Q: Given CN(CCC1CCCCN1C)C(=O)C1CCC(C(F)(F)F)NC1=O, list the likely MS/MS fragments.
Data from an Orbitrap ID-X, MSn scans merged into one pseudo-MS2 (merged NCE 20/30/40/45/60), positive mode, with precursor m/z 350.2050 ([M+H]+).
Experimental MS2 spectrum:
big peaks (> 30 %): 98.0964 [C6H12N+], 126.1277 [C8H16N+], 157.1699 [C9H21N2+], 350.2047 [C16H27F3N3O2+]
mid-size peaks (5–30 %): 42.0339 [C2H4N+], 55.0542 [C4H7+], 58.0651 [C3H8N+], 70.0651 [C4H8N+]
